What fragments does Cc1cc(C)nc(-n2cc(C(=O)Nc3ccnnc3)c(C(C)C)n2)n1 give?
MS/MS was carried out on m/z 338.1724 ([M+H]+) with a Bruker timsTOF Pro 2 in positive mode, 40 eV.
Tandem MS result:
BIG PEAKS (> 30 %):
215.130 [C12H15N4+] / 243.124 [C13H15N4O+]
MID-SIZE PEAKS (5–30 %):
82.066 / 107.061 [C6H7N2+] / 147.092 / 172.100 / 175.100 [C9H11N4+] / 187.118 / 188.119 / 198.103 [C12H12N3+] / 225.114 [C13H13N4+]
SMALL PEAKS (≤ 5 %):
146.085 / 158.072 [C9H8N3+] / 159.091 / 174.102 / 199.100
CCS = 194.2
